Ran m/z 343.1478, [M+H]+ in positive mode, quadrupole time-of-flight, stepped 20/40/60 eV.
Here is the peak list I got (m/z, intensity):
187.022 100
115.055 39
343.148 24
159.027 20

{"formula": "C19H22N2O2S", "fragments": "187.022 C11H7OS+, 159.027 C10H7S+", "groups": "amide, benzene ring, piperidine, thiophene", "smiles": "CCNC(=O)C1CCN(C(=O)c2cscc2-c2ccccc2)CC1"}
